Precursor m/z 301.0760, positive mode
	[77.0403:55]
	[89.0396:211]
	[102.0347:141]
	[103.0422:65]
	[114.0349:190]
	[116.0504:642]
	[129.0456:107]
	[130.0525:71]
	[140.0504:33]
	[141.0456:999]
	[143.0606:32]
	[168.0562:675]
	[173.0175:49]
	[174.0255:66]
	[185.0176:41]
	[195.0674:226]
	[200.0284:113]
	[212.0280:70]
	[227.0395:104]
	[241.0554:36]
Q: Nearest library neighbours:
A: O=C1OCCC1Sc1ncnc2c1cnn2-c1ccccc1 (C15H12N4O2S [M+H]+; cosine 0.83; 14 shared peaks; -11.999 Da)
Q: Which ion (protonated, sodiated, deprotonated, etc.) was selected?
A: [M+H]+
Q: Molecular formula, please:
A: C14H12N4O2S
Q: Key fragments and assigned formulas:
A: 241.0554 C12H9N4S+; 227.0395 C11H7N4S+; 212.0280 C11H6N3S+; 195.0674 C11H7N4+
Q: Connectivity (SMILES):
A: COC(=O)CSc1ncnc2c1cnn2-c1ccccc1
Q: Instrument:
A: Bruker timsTOF Pro 2
Q: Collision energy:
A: 60 eV
Q: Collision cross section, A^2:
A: 165.9
